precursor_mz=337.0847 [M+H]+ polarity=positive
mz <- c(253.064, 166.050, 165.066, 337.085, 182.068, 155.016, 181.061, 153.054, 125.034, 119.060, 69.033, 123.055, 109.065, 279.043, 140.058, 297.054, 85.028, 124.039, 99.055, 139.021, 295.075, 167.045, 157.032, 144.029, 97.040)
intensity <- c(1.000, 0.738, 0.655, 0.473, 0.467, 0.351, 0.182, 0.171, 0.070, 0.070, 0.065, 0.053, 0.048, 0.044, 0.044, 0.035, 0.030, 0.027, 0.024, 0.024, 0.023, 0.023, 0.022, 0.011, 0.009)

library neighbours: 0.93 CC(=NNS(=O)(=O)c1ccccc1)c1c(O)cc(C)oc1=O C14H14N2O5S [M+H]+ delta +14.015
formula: C15H16N2O5S
groups: ketone, sulfonamide, benzene ring
smiles: c1(NNS(=O)(=O)c2ccc(C)cc2)oc(C)cc(=O)c1C(C)=O
instrument: Orbitrap ID-X
collision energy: 20% (normalized)
